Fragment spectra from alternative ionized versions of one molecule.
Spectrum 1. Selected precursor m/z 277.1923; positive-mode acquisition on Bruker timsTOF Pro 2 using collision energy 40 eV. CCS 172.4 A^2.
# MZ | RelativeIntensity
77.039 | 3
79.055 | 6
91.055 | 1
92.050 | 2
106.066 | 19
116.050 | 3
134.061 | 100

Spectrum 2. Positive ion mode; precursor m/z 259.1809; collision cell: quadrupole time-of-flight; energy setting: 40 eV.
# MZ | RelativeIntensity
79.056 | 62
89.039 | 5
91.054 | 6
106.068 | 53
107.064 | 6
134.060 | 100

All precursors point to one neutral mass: 276.1850 from 277.1923 as [M+H]+, 276.1842 from 259.1809 as [M+H-H2O]+.
{"formula": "C16H24N2O2", "fragments": "from the [M+H-H2O]+ precursor, 134.060 C8H8NO+, 91.054 C7H7+, 89.039 C7H5+, 79.056 C6H7+", "smiles": "c1cc(CNCC2(O)CCCCCC2)cc(C(N)=O)c1"}
